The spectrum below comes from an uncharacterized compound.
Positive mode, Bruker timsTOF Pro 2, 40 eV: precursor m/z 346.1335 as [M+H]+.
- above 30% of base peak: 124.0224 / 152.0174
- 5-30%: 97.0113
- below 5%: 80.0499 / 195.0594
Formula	C16H19N5O2S
Smiles	COc1ccnc(N2CCN(C(=O)c3cnc(C4CC4)s3)CC2)n1
